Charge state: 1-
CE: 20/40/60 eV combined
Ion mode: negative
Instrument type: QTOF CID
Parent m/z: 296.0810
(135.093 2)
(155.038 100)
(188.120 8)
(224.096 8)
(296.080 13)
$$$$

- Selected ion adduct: [M-H]-
- Formula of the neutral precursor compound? C13H16ClN3O3
- Give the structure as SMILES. CC(C)c1ncc(Cl)c(C(=O)N2CCCC2C(=O)O)n1
